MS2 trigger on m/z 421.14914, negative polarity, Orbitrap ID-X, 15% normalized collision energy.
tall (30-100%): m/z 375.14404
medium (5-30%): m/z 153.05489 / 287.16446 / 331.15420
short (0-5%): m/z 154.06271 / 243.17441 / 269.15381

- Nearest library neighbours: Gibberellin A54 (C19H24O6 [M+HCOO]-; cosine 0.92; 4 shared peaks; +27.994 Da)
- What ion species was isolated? [M+HCOO]-
- What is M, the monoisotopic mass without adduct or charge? 376.1522
- Possible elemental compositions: C16H26ClFN4OS (+2.5 ppm), C20H24O7 (-3.4 ppm), C16H25F5O2S (+3.7 ppm); 50 CHNOPSFCl formulas within 5 ppm
- Chemical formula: C20H24O7
- Major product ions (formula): 375.14404 C20H23O7-, 331.15420 C19H23O5-, 287.16446 C18H23O3-, 269.15381 C18H21O2-, 153.05489 C8H9O3-
- Report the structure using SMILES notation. CC(=CC=CC1(C)OC(=O)C23CC=C(C(=O)O)CCC2(O)C1CC3)C(=O)O
- What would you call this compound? Demethoxydeacetoxypseudolaric acid b
